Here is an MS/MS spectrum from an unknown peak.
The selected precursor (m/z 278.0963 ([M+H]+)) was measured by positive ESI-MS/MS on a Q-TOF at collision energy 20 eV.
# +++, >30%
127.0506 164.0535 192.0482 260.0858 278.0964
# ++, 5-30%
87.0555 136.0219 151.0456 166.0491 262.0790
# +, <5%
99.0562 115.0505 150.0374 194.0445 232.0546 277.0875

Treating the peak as [M+H]+ leaves a neutral of 278.0963 - 1.0073 = 277.0890 Da.
Exam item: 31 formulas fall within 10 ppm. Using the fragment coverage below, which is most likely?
C13H15N3O2S +1.9 ppm, 95%
C10H16FN3O3S -2.2 ppm, 68%
C11H20NO3PS -4.1 ppm, 40%
Best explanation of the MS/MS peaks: C13H15N3O2S (+1.9 ppm, RDBE 8).
Main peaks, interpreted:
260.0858 C13H14N3OS+, loss of water (H2O)
192.0482 C10H10NOS+, loss of C3H6N2O
164.0535 C9H10NS+, loss of C4H6N2O2
151.0456 C8H9NS+, loss of C5H7N2O2
127.0506 C5H7N2O2+, loss of C8H9NS
Structural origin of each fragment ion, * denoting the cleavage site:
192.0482 *C(=O)CN1CCSc2ccccc21
164.0535 *CN1CCSc2ccccc21
151.0456 *N1CCSc2ccccc21
127.0506 *CC(=O)N1CCNC1=O
On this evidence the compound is 1-[2-(3,4-dihydro-2H-1,4-benzothiazin-4-yl)acetyl]imidazolidin-2-one (C13H15N3O2S), SMILES O=C(CN1CCSc2ccccc21)N1CCNC1=O.
